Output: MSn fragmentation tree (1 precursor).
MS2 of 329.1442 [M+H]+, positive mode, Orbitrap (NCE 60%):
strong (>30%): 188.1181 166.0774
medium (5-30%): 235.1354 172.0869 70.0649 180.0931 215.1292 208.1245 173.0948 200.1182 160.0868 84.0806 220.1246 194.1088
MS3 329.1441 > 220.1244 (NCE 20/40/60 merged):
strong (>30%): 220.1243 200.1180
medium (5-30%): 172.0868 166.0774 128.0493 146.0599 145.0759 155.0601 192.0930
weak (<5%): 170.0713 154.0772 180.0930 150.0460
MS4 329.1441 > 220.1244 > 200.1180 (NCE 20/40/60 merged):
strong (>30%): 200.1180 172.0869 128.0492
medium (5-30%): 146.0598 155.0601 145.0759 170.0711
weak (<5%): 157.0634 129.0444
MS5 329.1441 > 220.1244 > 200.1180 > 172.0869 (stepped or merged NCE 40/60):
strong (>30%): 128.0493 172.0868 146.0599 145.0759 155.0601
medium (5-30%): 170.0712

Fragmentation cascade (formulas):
C14H22FN4O2S+ -(C2H7NO2S)-> C12H15FN3+ -(FH)-> C12H14N3+ -(C2H4)-> C10H10N3+
Question: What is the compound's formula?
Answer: C14H21FN4O2S
Question: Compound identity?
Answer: N-[1-(6-cyclopropyl-5-fluoropyrimidin-4-yl)piperidin-4-yl]-N-methylmethanesulfonamide
Question: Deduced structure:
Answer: CN(C1CCN(c2ncnc(C3CC3)c2F)CC1)S(C)(=O)=O
